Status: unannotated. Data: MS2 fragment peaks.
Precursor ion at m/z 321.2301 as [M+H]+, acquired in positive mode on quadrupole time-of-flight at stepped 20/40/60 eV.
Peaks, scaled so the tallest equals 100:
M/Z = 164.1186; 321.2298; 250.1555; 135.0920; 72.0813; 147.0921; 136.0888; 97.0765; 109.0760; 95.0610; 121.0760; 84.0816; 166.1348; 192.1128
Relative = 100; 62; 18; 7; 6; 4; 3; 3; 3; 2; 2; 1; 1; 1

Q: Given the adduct [M+H]+, what is the neutral mass? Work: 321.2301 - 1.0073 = 320.2228 Da.
Q: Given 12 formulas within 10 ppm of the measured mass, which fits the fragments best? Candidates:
C10H28N10S +2.8 ppm, 22%
C17H28N4O2 +5.0 ppm, 99%
C22H28N2 -7.6 ppm, 18%
C12H29ClN8 +7.7 ppm, 20%
Fragment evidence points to C17H28N4O2; deviation +5.0 ppm, 6 rings plus double bonds.
Assigned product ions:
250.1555 C13H20N3O2+, loss of pyrrolidine (C4H9N)
164.1186 C9H14N3+, loss of C8H15NO2
147.0921 C9H11N2+, loss of C8H18N2O2
135.0920 C8H11N2+, loss of C9H18N2O2
72.0813 C4H10N+, loss of C13H19N3O2
Substructures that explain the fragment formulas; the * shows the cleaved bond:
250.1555 *Cc1cn[nH]c1C1CCCN(C(=O)CCOC)C1
72.0813 *N1CCCC1
These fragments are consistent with 3-methoxy-1-(3-{4-[(pyrrolidin-1-yl)methyl]-1H-pyrazol-5-yl}piperidin-1-yl)propan-1-one, C17H28N4O2 (COCCC(=O)N1CCCC(c2[nH]ncc2CN2CCCC2)C1).
